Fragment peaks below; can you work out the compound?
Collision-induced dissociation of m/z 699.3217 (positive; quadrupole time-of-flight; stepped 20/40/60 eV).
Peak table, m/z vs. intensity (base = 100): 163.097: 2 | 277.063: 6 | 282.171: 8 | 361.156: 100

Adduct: [2M+Na]+
Formula: C17H26N2O3S
Smiles: Cc1ccccc1N(CC(=O)N1CC(C)(C)C1(C)C)S(C)(=O)=O
